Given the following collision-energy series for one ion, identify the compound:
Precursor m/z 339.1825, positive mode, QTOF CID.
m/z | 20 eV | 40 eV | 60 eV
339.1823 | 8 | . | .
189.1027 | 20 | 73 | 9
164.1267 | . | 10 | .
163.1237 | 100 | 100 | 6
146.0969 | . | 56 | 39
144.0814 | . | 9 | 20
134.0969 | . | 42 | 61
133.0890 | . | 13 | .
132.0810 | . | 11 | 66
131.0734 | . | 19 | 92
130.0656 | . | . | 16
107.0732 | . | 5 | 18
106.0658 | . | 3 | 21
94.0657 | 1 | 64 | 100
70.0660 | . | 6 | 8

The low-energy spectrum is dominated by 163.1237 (C10H15N2+), the high-energy spectrum by 94.0657 (C6H8N+).
Q: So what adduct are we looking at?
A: [M+H]+
Q: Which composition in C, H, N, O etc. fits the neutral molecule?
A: C19H22N4O2
Q: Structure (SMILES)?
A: Cc1cccc(C2CCCN2C(=O)NCc2ccc(C(N)=O)cc2)n1
